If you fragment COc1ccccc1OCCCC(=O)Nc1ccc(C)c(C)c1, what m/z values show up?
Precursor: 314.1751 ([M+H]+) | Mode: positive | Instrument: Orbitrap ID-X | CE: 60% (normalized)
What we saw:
s, 30-100%: 120.080 [C8H10N+]. m, 5-30%: 148.075 [C9H10NO+],69.033 [C4H5O+],190.123 [C12H16NO+],105.069 [C8H9+],122.096 [C8H12N+]. w, 0-5%: 93.069 [C7H9+],123.080 [C8H11O+],41.038 [C3H5+],91.054 [C7H7+],79.054 [C6H7+].
